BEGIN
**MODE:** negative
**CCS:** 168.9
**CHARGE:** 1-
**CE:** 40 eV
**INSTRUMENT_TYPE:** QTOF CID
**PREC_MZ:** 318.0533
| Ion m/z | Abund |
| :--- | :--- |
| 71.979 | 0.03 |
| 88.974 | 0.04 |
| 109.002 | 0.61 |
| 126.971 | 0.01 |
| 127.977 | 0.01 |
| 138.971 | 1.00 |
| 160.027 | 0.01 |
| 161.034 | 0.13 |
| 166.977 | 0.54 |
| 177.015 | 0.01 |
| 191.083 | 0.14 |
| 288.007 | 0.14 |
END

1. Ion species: [M-H]-
2. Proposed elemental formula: C12H12F3N3O2S
3. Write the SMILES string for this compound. COc1cccc(CNc2nnc(C(F)(F)F)s2)c1OC
4. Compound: N-[(2,3-dimethoxyphenyl)methyl]-5-(trifluoromethyl)-1,3,4-thiadiazol-2-amine
